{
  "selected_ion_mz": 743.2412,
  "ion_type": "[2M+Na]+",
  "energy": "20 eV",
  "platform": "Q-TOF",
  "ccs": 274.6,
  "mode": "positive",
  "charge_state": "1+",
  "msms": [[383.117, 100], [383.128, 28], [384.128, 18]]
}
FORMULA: C17H20N4O3S
